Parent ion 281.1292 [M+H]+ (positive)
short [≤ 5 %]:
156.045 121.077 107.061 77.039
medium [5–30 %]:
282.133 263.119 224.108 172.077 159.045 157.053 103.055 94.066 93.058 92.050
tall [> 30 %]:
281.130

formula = C17H16N2O2
smiles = Cc1ccc2oc(C(=O)N(C)Cc3cccnc3)cc2c1
instrument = Bruker timsTOF Pro 2
collision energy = 20/40/60 eV combined
ccs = 174.9
